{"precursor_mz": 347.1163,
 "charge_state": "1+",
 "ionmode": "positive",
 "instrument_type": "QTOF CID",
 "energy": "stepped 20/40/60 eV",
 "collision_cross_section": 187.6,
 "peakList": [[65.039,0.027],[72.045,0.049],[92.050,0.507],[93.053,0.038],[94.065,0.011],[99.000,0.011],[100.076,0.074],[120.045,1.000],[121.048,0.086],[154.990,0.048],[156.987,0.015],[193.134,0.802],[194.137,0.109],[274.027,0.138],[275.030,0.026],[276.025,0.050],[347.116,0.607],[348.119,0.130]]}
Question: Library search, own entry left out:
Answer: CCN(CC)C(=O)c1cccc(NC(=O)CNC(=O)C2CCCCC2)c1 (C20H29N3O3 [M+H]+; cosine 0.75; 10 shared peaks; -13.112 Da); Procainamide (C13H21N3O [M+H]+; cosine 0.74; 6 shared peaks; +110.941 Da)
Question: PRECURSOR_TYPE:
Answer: [M+H]+
Question: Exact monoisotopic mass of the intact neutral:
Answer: 346.1084
Question: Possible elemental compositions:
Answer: C11H18F4N4O2S (+1.1 ppm), C18H19ClN2O3 (+1.7 ppm), C14H23ClF3O2P (+4.0 ppm), C10H16FN8O3P (+6.7 ppm); 91 CHNOPSFCl formulas within 10 ppm
Question: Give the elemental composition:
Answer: C18H19ClN2O3
Question: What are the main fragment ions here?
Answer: 193.134 C11H17N2O+; 120.045 C7H6NO+; 92.050 C6H6N+
Question: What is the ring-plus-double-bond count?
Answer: 10
Question: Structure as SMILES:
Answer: CCN(CC)C(=O)c1cccc(NC(=O)c2cc(Cl)ccc2O)c1
